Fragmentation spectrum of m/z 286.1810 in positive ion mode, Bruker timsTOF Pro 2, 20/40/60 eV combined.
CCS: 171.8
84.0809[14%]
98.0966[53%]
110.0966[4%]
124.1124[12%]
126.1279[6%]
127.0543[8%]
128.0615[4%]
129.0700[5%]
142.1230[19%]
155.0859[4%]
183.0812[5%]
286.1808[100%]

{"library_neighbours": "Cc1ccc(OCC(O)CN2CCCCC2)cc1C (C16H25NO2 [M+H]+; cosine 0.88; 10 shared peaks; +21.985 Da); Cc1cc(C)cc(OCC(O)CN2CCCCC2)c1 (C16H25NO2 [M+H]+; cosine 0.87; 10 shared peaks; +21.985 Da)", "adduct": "[M+H]+", "neutral_mass": "285.1729", "candidate_formulas": "C10H25ClFN5O (+2.0 ppm), C18H23NO2 (+3.0 ppm), C8H24FN7OS (-3.5 ppm), C13H23F4NO (+7.5 ppm); 14 CHNOPSFCl formulas within 10 ppm", "formula": "C18H23NO2", "groups": "alcohol, tertiary amine, benzene ring, piperidine", "smiles": "OC(COc1ccc2ccccc2c1)CN1CCCCC1", "name": "1-(naphthalen-2-yloxy)-3-(piperidin-1-yl)propan-2-ol"}
